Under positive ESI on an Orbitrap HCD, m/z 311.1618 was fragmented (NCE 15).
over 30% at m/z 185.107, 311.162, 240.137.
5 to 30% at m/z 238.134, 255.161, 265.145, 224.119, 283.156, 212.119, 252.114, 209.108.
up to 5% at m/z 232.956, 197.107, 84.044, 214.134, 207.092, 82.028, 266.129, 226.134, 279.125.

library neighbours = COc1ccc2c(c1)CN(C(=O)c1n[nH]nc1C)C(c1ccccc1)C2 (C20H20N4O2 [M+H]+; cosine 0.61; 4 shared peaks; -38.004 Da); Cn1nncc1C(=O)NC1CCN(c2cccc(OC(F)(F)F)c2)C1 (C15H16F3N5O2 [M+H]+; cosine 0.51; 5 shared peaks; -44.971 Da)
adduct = [M+H]+
candidate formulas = C16H18N6O (+1.0 ppm), C8H19F5N6O (+1.5 ppm), C16H26N2S2 (+2.5 ppm), C15H28ClFOS (+3.8 ppm), C21H20F2 (+3.9 ppm); 17 CHNOPSFCl formulas within 5 ppm
formula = C16H18N6O
precursor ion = C16H19N6O+
smiles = c1cc(-c2cnn(C)c2)ccc1CCNC(=O)c1cn(C)nn1
